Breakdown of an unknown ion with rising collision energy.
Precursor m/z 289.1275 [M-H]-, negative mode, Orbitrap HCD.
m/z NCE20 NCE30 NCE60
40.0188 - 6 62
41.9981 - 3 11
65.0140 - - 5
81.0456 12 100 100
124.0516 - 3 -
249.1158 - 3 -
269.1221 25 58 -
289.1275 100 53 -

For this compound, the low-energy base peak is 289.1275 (C12H16F3N4O-) and the high-energy base peak is 81.0456 (C4H5N2-).
Base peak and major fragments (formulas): 269.1221 C12H15F2N4O-, 81.0456 C4H5N2-, 41.9981 CNO-, 40.0188 C2H2N-
Empirical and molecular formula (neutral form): C12H17F3N4O
Structure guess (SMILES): Cc1cc(C(=O)NCC2CCN(CC(F)(F)F)C2)n[nH]1
